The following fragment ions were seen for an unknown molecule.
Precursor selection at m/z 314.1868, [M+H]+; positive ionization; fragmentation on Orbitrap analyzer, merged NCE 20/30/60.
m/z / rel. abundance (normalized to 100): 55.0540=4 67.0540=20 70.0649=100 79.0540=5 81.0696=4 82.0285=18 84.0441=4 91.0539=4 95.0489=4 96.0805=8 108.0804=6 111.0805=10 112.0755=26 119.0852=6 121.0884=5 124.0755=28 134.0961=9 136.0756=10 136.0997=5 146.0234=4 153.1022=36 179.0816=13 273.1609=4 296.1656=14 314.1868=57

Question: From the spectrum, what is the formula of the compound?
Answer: C18H23N3O2
Question: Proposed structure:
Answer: Cc1cc(C)c(NC(=O)N2CCCC2c2cc(C)no2)c(C)c1
